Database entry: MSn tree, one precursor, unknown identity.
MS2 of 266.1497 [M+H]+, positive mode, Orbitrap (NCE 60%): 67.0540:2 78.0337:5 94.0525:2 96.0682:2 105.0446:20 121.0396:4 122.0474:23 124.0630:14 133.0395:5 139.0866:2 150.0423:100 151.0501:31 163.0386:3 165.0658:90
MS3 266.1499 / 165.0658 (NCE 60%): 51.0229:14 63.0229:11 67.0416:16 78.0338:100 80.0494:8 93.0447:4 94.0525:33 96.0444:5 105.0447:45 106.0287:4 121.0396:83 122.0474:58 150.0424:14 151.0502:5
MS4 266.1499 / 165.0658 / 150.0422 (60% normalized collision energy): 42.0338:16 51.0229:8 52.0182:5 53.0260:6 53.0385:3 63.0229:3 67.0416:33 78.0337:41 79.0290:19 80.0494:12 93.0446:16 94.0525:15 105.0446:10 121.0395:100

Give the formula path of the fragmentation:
C13H20N3O3+, minus C5H11NO gives C8H9N2O2+, minus CH3 gives C7H6N2O2+
Composition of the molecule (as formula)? C13H19N3O3. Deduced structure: COc1ccc(NC(=O)NCC2CCCO2)c(C)n1. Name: 1-(6-methoxy-2-methylpyridin-3-yl)-3-[(oxolan-2-yl)methyl]urea.
